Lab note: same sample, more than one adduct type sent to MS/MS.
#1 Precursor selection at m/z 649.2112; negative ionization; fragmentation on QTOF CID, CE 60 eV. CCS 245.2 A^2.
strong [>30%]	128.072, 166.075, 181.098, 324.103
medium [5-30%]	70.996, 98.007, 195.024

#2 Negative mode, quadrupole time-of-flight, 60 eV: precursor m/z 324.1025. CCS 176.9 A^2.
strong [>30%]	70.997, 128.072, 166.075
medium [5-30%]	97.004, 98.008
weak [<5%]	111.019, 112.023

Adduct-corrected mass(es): 325.1092 from 649.2112 as [2M-H]-, 325.1098 from 324.1025 as [M-H]-.
FORMULA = C14H19N3O4S
FRAGMENTS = from the [2M-H]- precursor, 324.103 C14H18N3O4S-, 195.024 C8H7N2O2S-, 181.098 C9H13N2O2-, 128.072 C6H10NO2-, 98.007 C4H4NS-
SMILES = n1csc(C(=O)N(C)CC(=O)N2CCCC(C(=O)O)C2)c1C
